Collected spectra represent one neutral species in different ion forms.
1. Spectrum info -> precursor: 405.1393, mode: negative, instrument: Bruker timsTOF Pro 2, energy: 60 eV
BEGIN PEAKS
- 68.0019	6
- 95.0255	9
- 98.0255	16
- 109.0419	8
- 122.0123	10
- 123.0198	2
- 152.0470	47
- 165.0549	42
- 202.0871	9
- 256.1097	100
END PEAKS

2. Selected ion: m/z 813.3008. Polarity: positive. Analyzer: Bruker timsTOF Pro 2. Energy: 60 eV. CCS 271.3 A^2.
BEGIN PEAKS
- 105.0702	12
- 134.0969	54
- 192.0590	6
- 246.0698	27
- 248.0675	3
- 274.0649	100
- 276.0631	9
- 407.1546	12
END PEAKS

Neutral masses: 406.1466 from 405.1393 as [M-H]-; 406.1468 from 813.3008 as [2M+H]+.
Formula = C22H22N4O2S
Fragments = from the [M-H]- precursor, 202.0871 C12H12NO2-, 109.0419 C5H5N2O-, 98.0255 C4H4NO2-, 95.0255 C4H3N2O-
Smiles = O=C(Nc1nnc(Cc2ccccc2)s1)C1CC(=O)N(CCc2ccccc2)C1
Name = N-(5-benzyl-1,3,4-thiadiazol-2-yl)-5-oxo-1-(2-phenylethyl)pyrrolidine-3-carboxamide
